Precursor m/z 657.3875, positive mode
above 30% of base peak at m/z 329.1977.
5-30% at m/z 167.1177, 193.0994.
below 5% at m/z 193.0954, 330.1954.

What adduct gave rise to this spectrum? [2M+H]+. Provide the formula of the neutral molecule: C18H24N4O2. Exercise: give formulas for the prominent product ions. 329.1977 C18H25N4O2+; 167.1177 C9H15N2O+. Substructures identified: amide, pyridine, imidazole. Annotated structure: Cn1ccnc1C1OCCCC1C(=O)NCc1cnc(C)cc1C. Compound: (2R,3R)-N-[(4,6-dimethylpyridin-3-yl)methyl]-2-(1-methyl-1H-imidazol-2-yl)oxane-3-carboxamide. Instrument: Bruker timsTOF Pro 2. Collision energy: 40 eV. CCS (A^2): 244.0.
